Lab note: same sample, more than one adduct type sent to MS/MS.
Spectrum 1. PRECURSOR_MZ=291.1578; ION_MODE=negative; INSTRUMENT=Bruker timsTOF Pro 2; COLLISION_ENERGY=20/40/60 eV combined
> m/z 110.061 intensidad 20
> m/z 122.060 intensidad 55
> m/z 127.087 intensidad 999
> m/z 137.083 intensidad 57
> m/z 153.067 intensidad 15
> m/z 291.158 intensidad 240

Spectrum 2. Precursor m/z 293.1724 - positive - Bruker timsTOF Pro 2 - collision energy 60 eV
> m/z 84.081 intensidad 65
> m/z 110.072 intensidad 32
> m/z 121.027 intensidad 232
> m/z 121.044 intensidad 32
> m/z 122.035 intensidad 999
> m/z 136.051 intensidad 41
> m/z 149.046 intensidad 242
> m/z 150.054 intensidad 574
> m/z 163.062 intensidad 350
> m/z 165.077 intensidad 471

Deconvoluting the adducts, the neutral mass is 292.1651 from 291.1578 as [M-H]-; 292.1651 from 293.1724 as [M+H]+.
Formula	C13H20N6O2
Fragments	from the [M+H]+ precursor, 165.077 C7H9N4O+, 163.062 C7H7N4O+, 149.046 C6H5N4O+, 122.035 C5H4N3O+, 121.027 C7H5O2+
Smiles	CN(C)c1ncc(NC(=O)N2CCCC(C(N)=O)C2)cn1
